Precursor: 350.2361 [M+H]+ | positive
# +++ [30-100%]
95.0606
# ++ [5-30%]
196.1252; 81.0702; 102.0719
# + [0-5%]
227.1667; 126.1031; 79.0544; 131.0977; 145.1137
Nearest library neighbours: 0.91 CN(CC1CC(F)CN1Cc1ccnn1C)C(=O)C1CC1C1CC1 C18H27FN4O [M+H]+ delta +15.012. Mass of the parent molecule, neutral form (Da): 349.2278. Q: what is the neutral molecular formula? C18H28FN5O. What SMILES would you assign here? C1CC=CC(NC(=O)N(C)CC2CC(F)CN2Cc2ccnn2C)C1. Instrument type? Bruker timsTOF Pro 2. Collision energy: 40 eV. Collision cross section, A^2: 183.5.
